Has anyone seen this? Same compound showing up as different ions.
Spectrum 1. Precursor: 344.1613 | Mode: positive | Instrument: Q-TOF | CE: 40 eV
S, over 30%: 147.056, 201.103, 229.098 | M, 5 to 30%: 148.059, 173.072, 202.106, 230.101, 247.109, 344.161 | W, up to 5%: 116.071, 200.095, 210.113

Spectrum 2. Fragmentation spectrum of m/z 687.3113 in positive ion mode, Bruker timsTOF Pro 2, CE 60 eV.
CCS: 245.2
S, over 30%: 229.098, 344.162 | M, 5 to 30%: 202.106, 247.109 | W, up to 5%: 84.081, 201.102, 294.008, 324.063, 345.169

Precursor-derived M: 343.1540 from 344.1613 as [M+H]+; 343.1520 from 687.3113 as [2M+H]+.
Question: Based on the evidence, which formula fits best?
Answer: C18H21N3O4
Question: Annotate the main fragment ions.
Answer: from the [M+H]+ precursor, 229.098 C13H13N2O2+; 201.103 C12H13N2O+; 200.095 C12H12N2O+; 173.072 C10H9N2O+; 147.056 C8H7N2O+
Question: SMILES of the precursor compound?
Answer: C1CC(C(=O)N2CCCC2C(=O)O)CCN1c1nc2ccccc2o1
